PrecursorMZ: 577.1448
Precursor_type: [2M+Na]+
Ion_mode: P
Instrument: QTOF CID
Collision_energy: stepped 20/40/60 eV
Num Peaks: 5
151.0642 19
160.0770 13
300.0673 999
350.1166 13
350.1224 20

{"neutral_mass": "277.0773", "formula": "C14H15NO3S", "fragments": "300.0673 C14H15NNaO3S+", "smiles": "C=CCNS(=O)(=O)c1ccc2cc(OC)ccc2c1"}
